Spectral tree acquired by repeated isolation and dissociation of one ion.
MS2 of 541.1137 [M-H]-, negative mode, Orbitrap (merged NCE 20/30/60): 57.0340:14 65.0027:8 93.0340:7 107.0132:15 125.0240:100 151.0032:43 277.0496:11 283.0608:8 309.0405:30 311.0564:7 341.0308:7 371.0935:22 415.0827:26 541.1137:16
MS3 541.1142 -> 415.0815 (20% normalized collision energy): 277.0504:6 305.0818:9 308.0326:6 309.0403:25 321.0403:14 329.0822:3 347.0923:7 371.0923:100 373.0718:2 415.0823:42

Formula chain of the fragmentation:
C30H21O10- -(C6H6O3)-> C24H15O7-
Formula: C30H22O10
Np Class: Shikimates and Phenylpropanoids; Flavonoids
Smiles: O=C1c2c(O)cc(O)cc2OC(c2ccc(O)cc2)C1C1C(=O)c2c(O)cc(O)cc2OC1c1ccc(O)cc1
Reported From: Stellera chamaejasme, Wikstroemia sikokiana, Diphysa robinioides, Diphysa americana and others
